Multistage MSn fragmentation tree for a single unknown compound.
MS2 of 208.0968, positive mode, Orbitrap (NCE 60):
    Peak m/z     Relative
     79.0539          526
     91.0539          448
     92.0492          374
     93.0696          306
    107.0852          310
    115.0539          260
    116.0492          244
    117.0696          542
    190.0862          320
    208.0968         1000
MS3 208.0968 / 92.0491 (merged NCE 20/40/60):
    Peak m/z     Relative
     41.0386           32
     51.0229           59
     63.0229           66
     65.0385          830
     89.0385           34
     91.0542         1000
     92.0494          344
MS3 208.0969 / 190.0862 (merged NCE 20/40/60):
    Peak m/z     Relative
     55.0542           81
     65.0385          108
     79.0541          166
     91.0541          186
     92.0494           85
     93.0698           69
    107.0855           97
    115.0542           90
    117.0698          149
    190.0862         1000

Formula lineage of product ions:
C11H14NO3+, minus C5H8O3 gives C6H6N+
C11H14NO3+, minus H2O gives C11H12NO2+
ADDUCT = [M+H]+
FORMULA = C11H13NO3
SMILES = O=C(O)c1cc2c([nH]c1=O)CCCCC2
